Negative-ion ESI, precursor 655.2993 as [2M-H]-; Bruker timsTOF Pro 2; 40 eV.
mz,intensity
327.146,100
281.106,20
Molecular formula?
C17H20N4O3
Assigned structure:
O=C(O)C1CCC(C(=O)NCc2ccc(Cn3cccn3)cc2)N1
